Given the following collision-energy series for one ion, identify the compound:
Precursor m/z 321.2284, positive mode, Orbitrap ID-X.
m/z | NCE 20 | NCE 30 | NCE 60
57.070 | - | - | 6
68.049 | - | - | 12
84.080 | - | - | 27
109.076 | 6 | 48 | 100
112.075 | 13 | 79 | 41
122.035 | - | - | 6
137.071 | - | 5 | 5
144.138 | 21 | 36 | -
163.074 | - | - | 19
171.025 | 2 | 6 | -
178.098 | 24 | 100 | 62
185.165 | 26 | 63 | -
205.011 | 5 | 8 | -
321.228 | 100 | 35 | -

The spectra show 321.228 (C17H29N4O2+) as the strongest signal at low energy, with 109.076 (C6H9N2+) taking its place at high energy.
Question: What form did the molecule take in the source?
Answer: [M+H]+
Question: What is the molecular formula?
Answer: C17H28N4O2
Question: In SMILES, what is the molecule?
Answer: Cc1n[nH]c(C)c1CC(=O)N1CCC(C(=O)NCC(C)C)CC1
